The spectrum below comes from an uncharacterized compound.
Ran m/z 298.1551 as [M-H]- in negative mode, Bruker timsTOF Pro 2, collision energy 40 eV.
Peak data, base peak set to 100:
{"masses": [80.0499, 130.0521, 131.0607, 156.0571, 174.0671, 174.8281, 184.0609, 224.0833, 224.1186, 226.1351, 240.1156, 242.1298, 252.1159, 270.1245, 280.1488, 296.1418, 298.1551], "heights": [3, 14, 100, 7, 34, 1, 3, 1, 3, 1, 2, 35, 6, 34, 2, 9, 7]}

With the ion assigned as [M-H]-, the free molecule has mass 298.1551 + 1.0073 = 299.1624.
Tolerance 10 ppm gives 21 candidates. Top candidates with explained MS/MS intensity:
C12H22ClN7 -0.5 ppm, 93%
C10H18FN9O +1.8 ppm, 94%
C17H21N3O2 -3.3 ppm, 98%
C10H21N9S -5.6 ppm, 93%
Note: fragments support C17H21N3O2 best. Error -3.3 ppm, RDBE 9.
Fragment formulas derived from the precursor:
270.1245 C15H16N3O2-, loss of ethylene (C2H4)
252.1159 C15H14N3O-, loss of C2H6O
242.1298 C14H16N3O-, loss of C3H4O
174.0671 C9H8N3O-, loss of C8H12O
156.0571 C9H6N3-, loss of C8H14O2
131.0607 C8H7N2-, loss of C9H13NO2
130.0521 C8H6N2-, loss of C9H14NO2
Record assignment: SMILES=Cc1cc(C(=O)N2CCC(O)C23CCCC3)c2n[nH]cc2c1; formula=C17H21N3O2
